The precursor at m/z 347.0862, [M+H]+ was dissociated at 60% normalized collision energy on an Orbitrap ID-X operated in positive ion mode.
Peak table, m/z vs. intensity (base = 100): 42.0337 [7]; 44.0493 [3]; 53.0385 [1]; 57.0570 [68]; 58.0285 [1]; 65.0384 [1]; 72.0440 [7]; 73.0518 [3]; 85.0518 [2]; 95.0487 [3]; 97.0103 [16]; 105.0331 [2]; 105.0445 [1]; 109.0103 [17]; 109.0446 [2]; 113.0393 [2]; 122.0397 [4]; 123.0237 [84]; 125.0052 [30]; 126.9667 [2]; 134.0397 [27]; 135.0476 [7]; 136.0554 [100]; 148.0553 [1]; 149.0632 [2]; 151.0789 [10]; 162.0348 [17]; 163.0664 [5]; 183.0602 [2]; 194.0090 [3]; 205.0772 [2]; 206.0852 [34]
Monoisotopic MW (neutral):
346.0787
Q: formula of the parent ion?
C17H16FN2O3S+
Annotate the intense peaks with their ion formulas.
162.0348 C9H5FNO+, 136.0554 C8H7FN+, 134.0397 C8H5FN+, 125.0052 C6H5OS+, 97.0103 C5H5S+
What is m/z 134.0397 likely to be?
C8H5FN+
Neutral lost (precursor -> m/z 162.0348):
C8H11NO2S
Predicted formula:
C17H15FN2O3S
Degrees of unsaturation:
11
Substructure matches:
aniline nitrogen, benzene ring, aryl fluoride
In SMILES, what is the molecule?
CN(C)c1oc(-c2ccccc2F)nc1S(=O)(=O)c1ccccc1
